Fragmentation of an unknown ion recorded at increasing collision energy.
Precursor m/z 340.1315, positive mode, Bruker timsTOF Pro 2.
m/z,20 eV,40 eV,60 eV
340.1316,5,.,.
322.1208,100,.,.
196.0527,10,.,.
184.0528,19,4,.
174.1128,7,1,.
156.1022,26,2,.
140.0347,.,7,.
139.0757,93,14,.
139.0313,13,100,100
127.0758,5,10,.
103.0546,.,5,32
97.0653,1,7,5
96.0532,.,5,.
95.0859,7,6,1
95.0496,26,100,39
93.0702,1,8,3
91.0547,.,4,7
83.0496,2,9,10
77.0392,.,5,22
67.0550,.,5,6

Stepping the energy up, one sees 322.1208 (C17H21ClNO3+) lose its lead to 139.0313 (C8H8Cl+).
- How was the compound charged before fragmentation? [M+H]+
- What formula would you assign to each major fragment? 322.1208 C17H21ClNO3+, 184.0528 C9H11ClNO+, 156.1022 C8H14NO2+, 139.0757 C8H11O2+, 139.0313 C8H8Cl+, 127.0758 C7H11O2+, 103.0546 C8H7+, 95.0496 C6H7O+
- Suggest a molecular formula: C17H22ClNO4
- Which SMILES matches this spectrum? Cc1cccc(CC(=O)NCC(C(=O)O)C2CCOCC2)c1Cl
